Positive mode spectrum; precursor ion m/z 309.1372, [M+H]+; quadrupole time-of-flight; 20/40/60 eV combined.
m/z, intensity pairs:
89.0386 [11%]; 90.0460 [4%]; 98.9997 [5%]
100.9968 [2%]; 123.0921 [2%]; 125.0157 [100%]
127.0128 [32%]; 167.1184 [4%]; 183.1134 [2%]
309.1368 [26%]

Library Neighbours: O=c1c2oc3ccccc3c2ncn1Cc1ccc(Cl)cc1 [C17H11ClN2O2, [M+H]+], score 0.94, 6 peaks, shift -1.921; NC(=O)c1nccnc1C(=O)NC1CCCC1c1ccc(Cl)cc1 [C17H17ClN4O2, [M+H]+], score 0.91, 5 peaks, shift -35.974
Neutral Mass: 308.1292
Candidate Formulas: C16H21ClN2O2 (+2.5 ppm), C9H18ClFN8O (+7.5 ppm), C8H18FN8O2P (+8.1 ppm), C13H25ClN2O2S (-8.4 ppm); 35 CHNOPSFCl formulas within 10 ppm
Formula: C16H21ClN2O2
Fragments: 167.1184 C9H15N2O+; 125.0157 C7H6Cl+; 90.0460 C7H6+; 89.0386 C7H5+
Diagnostic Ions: 125.0157 = chlorobenzyl
Smiles: Cc1nn(CC(O)COCc2ccc(Cl)cc2)c(C)c1C
Name: 1-[(4-chlorophenyl)methoxy]-3-(3,4,5-trimethyl-1H-pyrazol-1-yl)propan-2-ol
